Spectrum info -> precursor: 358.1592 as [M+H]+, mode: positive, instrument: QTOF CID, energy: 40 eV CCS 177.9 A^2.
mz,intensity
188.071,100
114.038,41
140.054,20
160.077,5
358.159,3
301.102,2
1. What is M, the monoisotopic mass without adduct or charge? 357.1511
2. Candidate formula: C19H23N3O2S
3. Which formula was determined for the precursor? C19H24N3O2S+
4. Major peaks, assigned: 188.071 C11H10NO2+; 160.077 C10H10NO+; 140.054 C7H10NS+; 114.038 C5H8NS+
5. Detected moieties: amide; lactam; benzene ring; thiazole
6. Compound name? N-[1-(2,4-dimethyl-1,3-thiazol-5-yl)ethyl]-N-methyl-4-(2-oxopyrrolidin-1-yl)benzamide
7. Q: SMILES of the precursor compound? Cc1nc(C)c(C(C)N(C)C(=O)c2ccc(N3CCCC3=O)cc2)s1
